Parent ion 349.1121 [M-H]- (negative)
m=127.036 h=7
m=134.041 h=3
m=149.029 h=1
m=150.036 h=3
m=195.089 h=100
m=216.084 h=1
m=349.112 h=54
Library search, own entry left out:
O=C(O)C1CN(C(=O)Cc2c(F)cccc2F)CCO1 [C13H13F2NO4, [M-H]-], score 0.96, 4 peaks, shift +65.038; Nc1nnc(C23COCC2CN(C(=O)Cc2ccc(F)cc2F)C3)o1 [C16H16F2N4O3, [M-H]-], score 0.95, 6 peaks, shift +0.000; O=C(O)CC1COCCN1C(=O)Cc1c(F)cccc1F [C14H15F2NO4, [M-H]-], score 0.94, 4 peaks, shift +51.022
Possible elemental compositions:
C16H16F2N4O3 (+0.9 ppm), C9H16F2N10OS (-1.0 ppm), C22H22S2 (+8.8 ppm); 93 CHNOPSFCl formulas within 10 ppm
Identify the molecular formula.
C16H16F2N4O3
Putative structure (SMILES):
Nc1nnc(C23COCC2CN(C(=O)Cc2c(F)cccc2F)C3)o1
Which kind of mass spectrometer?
Bruker timsTOF Pro 2
Energy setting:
20/40/60 eV combined
Collision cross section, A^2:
181.4
